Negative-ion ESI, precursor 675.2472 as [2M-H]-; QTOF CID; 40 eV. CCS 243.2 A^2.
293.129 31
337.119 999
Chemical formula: C19H18N2O4. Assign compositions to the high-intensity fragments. 337.119 C19H17N2O4-; 293.129 C18H17N2O2-. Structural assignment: O=C(NC1CC(C(=O)O)C1)c1cncc(-c2ccc3c(c2)CCO3)c1. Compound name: (1s,3s)-3-[5-(2,3-dihydro-1-benzofuran-5-yl)pyridine-3-amido]cyclobutane-1-carboxylic acid.
